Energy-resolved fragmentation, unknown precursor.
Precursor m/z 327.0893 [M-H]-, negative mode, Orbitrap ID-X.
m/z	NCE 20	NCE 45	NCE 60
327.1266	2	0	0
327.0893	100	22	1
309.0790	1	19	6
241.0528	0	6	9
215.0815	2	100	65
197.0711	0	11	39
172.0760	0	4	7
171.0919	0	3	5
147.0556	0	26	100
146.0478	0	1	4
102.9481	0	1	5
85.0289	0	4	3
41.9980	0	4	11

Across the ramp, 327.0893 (C18H16ClN2O2-) is the base peak at the low end and 147.0556 (C8H7N2O-) at the high end.
{"fragments": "309.0790 C18H14ClN2O-, 215.0815 C12H11N2O2-, 197.0711 C12H9N2O-, 147.0556 C8H7N2O-, 41.9980 CNO-", "formula": "C18H17ClN2O2", "smiles": "Cc1c(NC(=O)c2cccc(Cl)c2)cccc1NC(=O)C1CC1", "name": "3-chloro-N-{3-[(cyclopropylcarbonyl)amino]-2-methylphenyl}benzamide"}
